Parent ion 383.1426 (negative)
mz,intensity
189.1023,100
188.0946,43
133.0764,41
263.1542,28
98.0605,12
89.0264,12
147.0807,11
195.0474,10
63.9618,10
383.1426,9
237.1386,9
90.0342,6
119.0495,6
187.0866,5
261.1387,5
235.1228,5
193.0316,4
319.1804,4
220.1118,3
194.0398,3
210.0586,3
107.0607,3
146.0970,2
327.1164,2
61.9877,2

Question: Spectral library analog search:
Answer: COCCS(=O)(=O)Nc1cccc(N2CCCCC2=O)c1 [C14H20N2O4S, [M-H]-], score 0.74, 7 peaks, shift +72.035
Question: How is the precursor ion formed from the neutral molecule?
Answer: [M-H]-
Question: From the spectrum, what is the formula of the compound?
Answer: C21H24N2O3S
Question: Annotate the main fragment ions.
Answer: 189.1023 C11H13N2O-, 188.0946 C11H12N2O-, 133.0764 C8H9N2-, 98.0605 C5H8NO-, 89.0264 C6H3N-
Question: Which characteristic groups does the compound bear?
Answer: lactam; aniline nitrogen; sulfonamide; benzene ring
Question: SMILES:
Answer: O=C1CCCCN1c1cccc(NS(=O)(=O)c2ccc3c(c2)CCCC3)c1
Question: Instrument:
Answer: Orbitrap ID-X
Question: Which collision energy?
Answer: NCE 75%
